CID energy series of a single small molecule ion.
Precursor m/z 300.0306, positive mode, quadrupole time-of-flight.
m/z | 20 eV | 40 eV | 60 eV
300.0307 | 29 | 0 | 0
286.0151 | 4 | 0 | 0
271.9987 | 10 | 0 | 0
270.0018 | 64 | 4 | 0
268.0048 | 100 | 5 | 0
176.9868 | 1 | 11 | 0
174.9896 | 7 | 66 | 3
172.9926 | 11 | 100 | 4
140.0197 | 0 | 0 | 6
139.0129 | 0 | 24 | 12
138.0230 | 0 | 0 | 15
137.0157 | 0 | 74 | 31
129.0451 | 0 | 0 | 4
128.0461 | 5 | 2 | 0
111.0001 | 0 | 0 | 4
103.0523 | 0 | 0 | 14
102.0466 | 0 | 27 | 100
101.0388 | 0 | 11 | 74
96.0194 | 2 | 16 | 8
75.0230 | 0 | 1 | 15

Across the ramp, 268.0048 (C11H8Cl2N3O+) is the base peak at the low end and 102.0466 (C8H6+) at the high end.
1. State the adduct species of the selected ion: [M+H]+
2. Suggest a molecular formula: C12H11Cl2N3O2
3. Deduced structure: COC(=O)c1ncn(CCc2cc(Cl)cc(Cl)c2)n1
